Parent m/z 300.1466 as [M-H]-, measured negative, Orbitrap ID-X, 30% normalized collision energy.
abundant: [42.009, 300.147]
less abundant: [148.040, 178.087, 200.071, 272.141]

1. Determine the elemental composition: C15H19N5O2
2. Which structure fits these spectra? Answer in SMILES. CC(C)Oc1ccc(C(=O)N2CCC(c3nn[nH]n3)C2)cc1
